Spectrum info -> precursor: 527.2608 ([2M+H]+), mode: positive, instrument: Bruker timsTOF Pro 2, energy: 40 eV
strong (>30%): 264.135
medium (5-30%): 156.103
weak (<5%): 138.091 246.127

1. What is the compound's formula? C13H17N3O3
2. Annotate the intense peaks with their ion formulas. 264.135 C13H18N3O3+, 156.103 C8H14NO2+
3. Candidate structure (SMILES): O=C(O)CCC1CCCCN1C(=O)c1ccnnc1
